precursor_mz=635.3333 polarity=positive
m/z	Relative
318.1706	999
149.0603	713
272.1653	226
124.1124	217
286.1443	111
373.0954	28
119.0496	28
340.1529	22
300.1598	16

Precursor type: [2M+H]+
Which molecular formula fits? C18H23NO4
Determine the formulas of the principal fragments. 318.1706 C18H24NO4+, 286.1443 C17H20NO3+, 272.1653 C17H22NO2+, 149.0603 C9H9O2+, 124.1124 C8H14N+
Functional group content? carboxylic acid; amide; methoxy; benzene ring; pyrrolidine
Propose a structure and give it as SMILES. COCc1cccc(C(=O)N2C(C(=O)O)CC3CCCCC32)c1
Instrument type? Bruker timsTOF Pro 2
Which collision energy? 40 eV
CCS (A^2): 249.2
